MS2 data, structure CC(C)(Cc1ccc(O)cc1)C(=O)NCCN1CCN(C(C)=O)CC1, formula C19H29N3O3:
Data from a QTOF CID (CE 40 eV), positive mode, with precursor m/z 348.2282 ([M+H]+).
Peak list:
(98.061,3%)
(107.050,100%)
(112.076,17%)
(113.084,14%)
(113.108,3%)
(114.092,44%)
(121.066,3%)
(149.097,21%)
(155.119,4%)
(220.134,53%)
Collision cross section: 186.2
